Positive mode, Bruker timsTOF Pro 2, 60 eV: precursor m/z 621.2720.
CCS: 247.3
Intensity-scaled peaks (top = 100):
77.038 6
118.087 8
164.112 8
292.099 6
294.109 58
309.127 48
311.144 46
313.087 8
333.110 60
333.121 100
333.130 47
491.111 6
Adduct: [2M+H]+
Neutral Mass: 310.1317
Formula: C18H18N2O3
Fragments: 292.099 C18H14NO3+; 77.038 C6H5+
Smiles: CC1Oc2c(C(=O)Nc3cccc(C(N)=O)c3)cccc2C1C
Name: N-(3-carbamoylphenyl)-2,3-dimethyl-2,3-dihydro-1-benzofuran-7-carboxamide
